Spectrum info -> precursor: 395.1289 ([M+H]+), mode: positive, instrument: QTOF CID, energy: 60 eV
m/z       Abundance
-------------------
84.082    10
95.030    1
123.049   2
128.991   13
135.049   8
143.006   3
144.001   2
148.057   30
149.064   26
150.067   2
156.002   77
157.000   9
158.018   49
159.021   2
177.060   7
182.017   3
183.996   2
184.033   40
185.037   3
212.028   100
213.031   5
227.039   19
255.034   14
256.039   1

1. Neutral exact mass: 394.1208
2. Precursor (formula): C18H21ClFN4O3+
3. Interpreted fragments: 255.034 C11H9ClFN2O2+, 227.039 C10H9ClFN2O+, 212.028 C10H8ClFNO+, 184.033 C9H8ClFN+, 158.018 C7H6ClFN+, 156.002 C7H4ClFN+, 149.064 C9H8FN+, 148.057 C9H7FN+
4. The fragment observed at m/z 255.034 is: C11H9ClFN2O2+
5. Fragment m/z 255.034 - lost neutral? C7H12N2O
6. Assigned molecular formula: C18H20ClFN4O3
7. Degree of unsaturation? 10
8. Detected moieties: lactam; urea; benzene ring; aryl fluoride; aryl chloride
9. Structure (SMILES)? O=C1CN(C(=O)NC2CCN(c3ccc(F)c(Cl)c3)C2=O)CN1CC1CC1
